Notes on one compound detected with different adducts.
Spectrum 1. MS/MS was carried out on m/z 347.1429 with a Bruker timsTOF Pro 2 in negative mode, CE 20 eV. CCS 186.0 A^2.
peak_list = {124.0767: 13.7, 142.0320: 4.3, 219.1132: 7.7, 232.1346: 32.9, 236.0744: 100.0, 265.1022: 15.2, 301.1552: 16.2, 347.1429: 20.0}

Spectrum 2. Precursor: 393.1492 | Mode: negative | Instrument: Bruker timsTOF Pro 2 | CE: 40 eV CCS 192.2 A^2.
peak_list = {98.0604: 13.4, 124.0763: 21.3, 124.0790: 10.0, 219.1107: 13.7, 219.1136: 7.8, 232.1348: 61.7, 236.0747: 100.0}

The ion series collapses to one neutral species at 348.1502 from 347.1429 as [M-H]-, 348.1510 from 393.1492 as [M+HCOO]-.
FORMULA: C18H24N2O3S
FRAGMENTS: from the [M-H]- precursor, 301.1552 C17H21N2O3-, 265.1022 C13H17N2O2S-, 236.0744 C12H14NO2S-, 219.1132 C12H15N2O2-, 124.0767 C7H10NO-
SMILES: COc1ccc(CCNC(=O)C2CSCN2C(=O)C2CCC2)cc1
